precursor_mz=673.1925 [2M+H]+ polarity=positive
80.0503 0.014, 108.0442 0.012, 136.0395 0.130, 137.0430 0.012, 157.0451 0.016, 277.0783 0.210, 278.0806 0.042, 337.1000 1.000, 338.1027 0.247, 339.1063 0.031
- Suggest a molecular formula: C16H14F2N2O4
- Fragmentation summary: 277.0783 C14H11F2N2O2+, 136.0395 C7H6NO2+
- Total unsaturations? 10
- Inferred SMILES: COC(=O)C(NC(=O)c1ccn(C)c(=O)c1)c1cc(F)ccc1F
- Which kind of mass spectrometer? Bruker timsTOF Pro 2
- Collision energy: stepped 20/40/60 eV
- CCS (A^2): 243.9
